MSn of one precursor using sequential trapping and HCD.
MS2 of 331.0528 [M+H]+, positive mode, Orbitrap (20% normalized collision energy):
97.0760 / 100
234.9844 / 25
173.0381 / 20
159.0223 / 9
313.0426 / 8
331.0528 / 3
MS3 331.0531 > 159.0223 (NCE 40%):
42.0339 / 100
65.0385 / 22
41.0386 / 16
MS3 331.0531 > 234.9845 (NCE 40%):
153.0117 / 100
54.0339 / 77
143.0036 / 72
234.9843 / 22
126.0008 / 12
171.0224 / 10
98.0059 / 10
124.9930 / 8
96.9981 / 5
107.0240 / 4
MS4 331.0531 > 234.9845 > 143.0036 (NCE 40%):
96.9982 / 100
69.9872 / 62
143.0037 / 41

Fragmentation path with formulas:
C11H15N4O4S2+ -(C6H8N2O2S)-> C5H7N2O2S+
C11H15N4O4S2+ -(C5H8N2)-> C6H7N2O4S2+ -(CH2NO2S)-> C5H5NO2S+
Question: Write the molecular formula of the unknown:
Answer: C11H14N4O4S2
Question: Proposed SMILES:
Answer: Cc1n[nH]c(C)c1S(=O)(=O)NCCc1nc(C(=O)O)cs1
